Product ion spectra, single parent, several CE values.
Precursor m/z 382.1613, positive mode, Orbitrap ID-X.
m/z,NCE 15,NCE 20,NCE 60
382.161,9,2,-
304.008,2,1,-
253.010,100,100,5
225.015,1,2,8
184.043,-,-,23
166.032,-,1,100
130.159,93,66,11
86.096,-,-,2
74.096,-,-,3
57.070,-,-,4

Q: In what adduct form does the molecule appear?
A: [M+H]+
Q: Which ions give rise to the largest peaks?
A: 253.010 C10H9N2O2S2+, 130.159 C8H20N+
Q: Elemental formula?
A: C18H27N3O2S2
Q: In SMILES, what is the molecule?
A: CCCCN(CCCC)C(=O)CSc1nc2sc(C)c(C)c2c(=O)[nH]1
